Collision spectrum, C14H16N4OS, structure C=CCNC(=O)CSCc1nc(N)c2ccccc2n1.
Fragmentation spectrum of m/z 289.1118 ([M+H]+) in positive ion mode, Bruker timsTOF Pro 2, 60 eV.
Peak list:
strong (>30%): 129.045
medium (5-30%): 102.034 119.061 190.044
weak (<5%): 92.050 131.061 143.061 146.072 159.080 173.018
Collision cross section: 164.7
